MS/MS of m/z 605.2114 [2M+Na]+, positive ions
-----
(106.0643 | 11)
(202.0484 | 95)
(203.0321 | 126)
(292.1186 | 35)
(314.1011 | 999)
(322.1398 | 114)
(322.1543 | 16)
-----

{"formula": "C15H17NO5", "fragments": "203.0321 C9H8NaO4+; 202.0484 C9H9NNaO3+", "smiles": "CC(NC(=O)C1COc2ccccc2O1)(C(=O)O)C1CC1", "instrument": "Bruker timsTOF Pro 2", "collision_energy": "stepped 20/40/60 eV", "ccs": "227.3"}
